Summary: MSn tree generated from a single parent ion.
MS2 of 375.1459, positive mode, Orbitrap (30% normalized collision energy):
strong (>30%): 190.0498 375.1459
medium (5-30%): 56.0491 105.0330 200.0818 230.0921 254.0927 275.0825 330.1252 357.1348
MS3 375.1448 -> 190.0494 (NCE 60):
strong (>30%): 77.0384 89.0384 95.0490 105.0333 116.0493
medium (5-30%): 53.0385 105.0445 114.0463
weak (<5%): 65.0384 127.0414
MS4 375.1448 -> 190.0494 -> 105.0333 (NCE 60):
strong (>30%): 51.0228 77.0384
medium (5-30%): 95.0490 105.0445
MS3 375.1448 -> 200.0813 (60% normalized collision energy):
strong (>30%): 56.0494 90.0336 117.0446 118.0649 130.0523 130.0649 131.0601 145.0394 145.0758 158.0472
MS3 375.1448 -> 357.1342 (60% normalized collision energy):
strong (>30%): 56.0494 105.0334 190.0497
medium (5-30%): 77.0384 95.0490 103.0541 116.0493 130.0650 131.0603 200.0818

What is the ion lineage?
C21H19N4O3+ -(C10H9NO2)-> C11H10N3O+
C21H19N4O3+ -(H2O)-> C21H17N4O2+
Q: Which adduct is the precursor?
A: [M+H]+
Q: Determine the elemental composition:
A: C21H18N4O3
Q: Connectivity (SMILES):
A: Cc1c(NC(=O)c2cc(-c3ccccc3)on2)c(=O)n(-c2ccccc2)n1C
